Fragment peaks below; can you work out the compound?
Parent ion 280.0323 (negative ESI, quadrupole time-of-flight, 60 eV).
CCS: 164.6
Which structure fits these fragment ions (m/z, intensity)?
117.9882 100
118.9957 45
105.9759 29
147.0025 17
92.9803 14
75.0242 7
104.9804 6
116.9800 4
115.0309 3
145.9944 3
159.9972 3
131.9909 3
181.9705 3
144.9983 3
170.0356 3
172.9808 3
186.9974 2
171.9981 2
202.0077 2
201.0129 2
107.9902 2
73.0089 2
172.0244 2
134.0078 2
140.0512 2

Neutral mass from [M-H]-: 280.0323 + 1.0073 = 281.0396 Da.
Elemental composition C12H12ClN3OS (+2.2 ppm, RDBE 8), picked from 43 formulas within 10 ppm.
Which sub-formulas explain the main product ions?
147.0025 C7H3N2S-, loss of C5H8ClNO
145.9944 C7H2N2S-, loss of C5H9ClNO
Annotation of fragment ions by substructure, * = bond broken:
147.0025 *c1ccc(-c2n[nH]cc2*)s1
145.9944 *c1ccc(-c2n[nH]cc2*)s1
Identified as c1[nH]nc(-c2ccc(Cl)s2)c1C(=O)NC1CC1C (molecular formula C12H12ClN3OS).
